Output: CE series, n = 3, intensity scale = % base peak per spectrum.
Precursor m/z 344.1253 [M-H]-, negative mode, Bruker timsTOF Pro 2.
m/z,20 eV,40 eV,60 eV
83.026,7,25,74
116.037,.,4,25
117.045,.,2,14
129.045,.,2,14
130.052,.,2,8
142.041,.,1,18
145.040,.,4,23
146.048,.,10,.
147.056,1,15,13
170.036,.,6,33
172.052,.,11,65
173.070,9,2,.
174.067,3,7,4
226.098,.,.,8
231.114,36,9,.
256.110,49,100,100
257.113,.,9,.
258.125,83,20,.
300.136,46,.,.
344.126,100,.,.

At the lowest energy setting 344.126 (C17H18N3O5-) is the base peak; at the highest, 256.110 (C14H14N3O2-) is.
1. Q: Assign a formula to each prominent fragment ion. 300.136 C16H18N3O3-; 258.125 C14H16N3O2-; 256.110 C14H14N3O2-; 172.052 C9H6N3O-; 170.036 C9H4N3O-; 147.056 C8H7N2O-; 145.040 C8H5N2O-; 129.045 C8H5N2-
2. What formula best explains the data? C17H19N3O5
3. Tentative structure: Cc1nc(-c2cccc(C(=O)N(CC(=O)O)C3CCOCC3)c2)no1
